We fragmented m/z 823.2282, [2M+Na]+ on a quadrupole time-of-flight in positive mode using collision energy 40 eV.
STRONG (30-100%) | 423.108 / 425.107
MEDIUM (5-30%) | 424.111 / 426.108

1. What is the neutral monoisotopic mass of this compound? 400.1190
2. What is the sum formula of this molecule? C21H21ClN2O4
